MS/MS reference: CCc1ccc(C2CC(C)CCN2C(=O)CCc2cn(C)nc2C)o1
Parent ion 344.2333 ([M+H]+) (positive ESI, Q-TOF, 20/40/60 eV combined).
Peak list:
strong (>30%): 98.0967 109.0750 177.1280 344.2338
medium (5-30%): 151.0874 194.1544 248.1765
weak (<5%): 68.0496 81.0700 93.0699 97.0764 123.0902 138.1282 168.1138 176.1440
